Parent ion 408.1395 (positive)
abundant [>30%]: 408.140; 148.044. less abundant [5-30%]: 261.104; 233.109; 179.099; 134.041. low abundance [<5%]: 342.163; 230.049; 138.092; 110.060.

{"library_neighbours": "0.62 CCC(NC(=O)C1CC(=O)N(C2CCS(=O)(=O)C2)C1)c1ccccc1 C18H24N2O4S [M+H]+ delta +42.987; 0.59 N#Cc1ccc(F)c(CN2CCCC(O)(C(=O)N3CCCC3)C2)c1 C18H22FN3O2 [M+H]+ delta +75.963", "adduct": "[M+H]+", "neutral_mass": "407.1315", "formula": "C19H22FN3O4S", "fragments": "261.104 C14H14FN2O2+; 148.044 C5H10NO2S+; 134.041 C8H5FN+", "smiles": "C(c1ccc(C#N)cc1F)N(CC)C(=O)C1CC(=O)N(C2CCS(=O)(=O)C2)C1", "instrument": "Bruker timsTOF Pro 2", "collision_energy": "20/40/60 eV combined", "ccs": "195.5"}
